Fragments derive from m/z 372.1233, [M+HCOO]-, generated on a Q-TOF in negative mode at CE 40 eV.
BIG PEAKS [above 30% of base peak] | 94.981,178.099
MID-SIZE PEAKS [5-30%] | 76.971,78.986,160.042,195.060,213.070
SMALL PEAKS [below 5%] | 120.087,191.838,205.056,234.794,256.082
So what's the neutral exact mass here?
327.1253
Formulas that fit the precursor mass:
C14H21N3O4S (-0.6 ppm), C15H22NO5P (+4.7 ppm), C17H23ClFNS (+8.3 ppm), C14H21F4NOS (-8.9 ppm); 50 CHNOPSFCl formulas within 10 ppm
Which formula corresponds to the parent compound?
C14H21N3O4S
Which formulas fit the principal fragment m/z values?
213.070 C9H13N2O2S-, 195.060 C9H11N2OS-, 178.099 C9H12N3O-, 78.986 CH3O2S-, 76.971 CHO2S-
Resolved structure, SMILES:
CN(c1cccc(CNC(=O)NC2CC(O)C2)c1)S(C)(=O)=O
